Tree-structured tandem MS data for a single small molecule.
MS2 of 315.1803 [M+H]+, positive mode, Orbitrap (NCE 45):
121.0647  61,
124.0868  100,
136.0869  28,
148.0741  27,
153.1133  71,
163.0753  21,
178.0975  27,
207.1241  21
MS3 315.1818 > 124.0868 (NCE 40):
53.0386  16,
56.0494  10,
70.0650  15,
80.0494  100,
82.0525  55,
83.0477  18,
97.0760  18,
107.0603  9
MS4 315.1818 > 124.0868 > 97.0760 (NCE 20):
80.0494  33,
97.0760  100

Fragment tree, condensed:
C17H23N4O2+ -(C11H13NO2)-> C6H10N3+ -(CHN)-> C5H9N2+
Formula: C17H22N4O2
Smiles: Cc1cccc(OCCC(=O)Nc2cn[nH]c2C2CCNC2)c1
